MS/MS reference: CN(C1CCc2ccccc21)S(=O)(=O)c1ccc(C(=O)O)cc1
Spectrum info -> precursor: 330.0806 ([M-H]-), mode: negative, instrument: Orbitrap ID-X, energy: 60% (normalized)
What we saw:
63.9619 : 657 <O2S->
64.9697 : 1000 <HO2S->
91.0184 : 24 <C6H3O->
139.9932 : 562 <C6H4O2S->
169.0197 : 69 <C7H7NO2S->
210.0587 : 90 <C10H12NO2S->
